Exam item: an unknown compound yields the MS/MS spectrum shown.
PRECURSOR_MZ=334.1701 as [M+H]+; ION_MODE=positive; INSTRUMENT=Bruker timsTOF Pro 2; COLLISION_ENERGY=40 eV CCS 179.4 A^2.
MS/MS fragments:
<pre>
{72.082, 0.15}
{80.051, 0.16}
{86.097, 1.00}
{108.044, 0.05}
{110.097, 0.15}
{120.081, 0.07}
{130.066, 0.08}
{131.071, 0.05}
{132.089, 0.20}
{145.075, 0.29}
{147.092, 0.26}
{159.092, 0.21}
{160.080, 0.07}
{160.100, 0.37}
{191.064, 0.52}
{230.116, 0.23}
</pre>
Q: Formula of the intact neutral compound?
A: C16H23N5OS
Q: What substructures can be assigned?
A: amide; thioether; benzene ring
Q: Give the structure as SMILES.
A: CCN(CC)C(=O)CSCc1nnnn1-c1c(C)cccc1C
